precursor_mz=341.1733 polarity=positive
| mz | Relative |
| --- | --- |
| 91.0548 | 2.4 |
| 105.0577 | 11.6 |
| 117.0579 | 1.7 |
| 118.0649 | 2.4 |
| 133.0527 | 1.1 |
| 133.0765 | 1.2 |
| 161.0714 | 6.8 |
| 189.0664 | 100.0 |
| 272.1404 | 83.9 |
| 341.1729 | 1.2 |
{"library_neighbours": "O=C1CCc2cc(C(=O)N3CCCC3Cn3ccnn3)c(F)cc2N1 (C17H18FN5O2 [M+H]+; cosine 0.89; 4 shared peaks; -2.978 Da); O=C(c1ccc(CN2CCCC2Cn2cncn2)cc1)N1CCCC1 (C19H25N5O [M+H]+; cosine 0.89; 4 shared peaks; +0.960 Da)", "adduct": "[M+H]+", "neutral_mass": "340.1648", "formula": "C17H20N6O2", "fragments": "272.1404 C15H18N3O2+; 189.0664 C10H9N2O2+; 161.0714 C9H9N2O+; 105.0577 C7H7N+", "smiles": "O=C1NCCN1c1ccc(C(=O)N2CCCC2Cn2ccnn2)cc1", "instrument": "Bruker timsTOF Pro 2", "collision_energy": "stepped 20/40/60 eV", "ccs": "174.3"}
